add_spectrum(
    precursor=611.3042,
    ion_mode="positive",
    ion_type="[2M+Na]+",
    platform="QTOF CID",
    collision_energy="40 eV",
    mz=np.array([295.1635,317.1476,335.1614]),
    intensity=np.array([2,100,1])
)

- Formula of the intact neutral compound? C15H22N2O4
